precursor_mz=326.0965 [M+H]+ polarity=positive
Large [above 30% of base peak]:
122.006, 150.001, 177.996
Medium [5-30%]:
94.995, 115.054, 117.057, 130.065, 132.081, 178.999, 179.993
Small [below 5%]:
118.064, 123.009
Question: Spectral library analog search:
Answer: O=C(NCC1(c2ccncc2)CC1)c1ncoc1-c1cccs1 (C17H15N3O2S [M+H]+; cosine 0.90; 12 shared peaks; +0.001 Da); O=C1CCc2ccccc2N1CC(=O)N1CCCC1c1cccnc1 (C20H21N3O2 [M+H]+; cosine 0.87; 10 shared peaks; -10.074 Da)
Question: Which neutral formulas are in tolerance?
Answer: C17H12F5N (+0.7 ppm), C15H9F2N7 (+1.5 ppm), C17H15N3O2S (+2.2 ppm), C11H17ClF5NO2 (+7.5 ppm), C14H16F5NS (-9.7 ppm); 66 CHNOPSFCl formulas within 10 ppm
Question: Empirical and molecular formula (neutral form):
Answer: C17H15N3O2S
Question: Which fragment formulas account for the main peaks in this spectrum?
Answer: 177.996 C8H4NO2S+; 150.001 C7H4NOS+; 132.081 C9H10N+; 130.065 C9H8N+; 122.006 C6H4NS+; 117.057 C8H7N+; 115.054 C9H7+
Question: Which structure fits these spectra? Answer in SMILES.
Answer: O=C(c1ncoc1-c1cccs1)N1CCCC1c1cccnc1
Question: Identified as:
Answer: 3-{1-[5-(thiophen-2-yl)-1,3-oxazole-4-carbonyl]pyrrolidin-2-yl}pyridine
Question: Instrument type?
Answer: Bruker timsTOF Pro 2
Question: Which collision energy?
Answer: 40 eV
Question: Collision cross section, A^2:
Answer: 178.9
